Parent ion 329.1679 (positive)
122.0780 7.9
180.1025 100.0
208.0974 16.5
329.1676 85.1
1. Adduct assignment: [M+H]+
2. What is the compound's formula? C16H22F2N2O3
3. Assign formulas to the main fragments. 208.0974 C11H14NO3+, 122.0780 C5H10F2N+
4. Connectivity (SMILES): CC(C(=O)N1CC(CC(F)F)C1)N1C(=O)C2CCCCC2C1=O
5. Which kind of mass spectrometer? Bruker timsTOF Pro 2
6. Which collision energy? 20 eV
7. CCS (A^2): 175.1
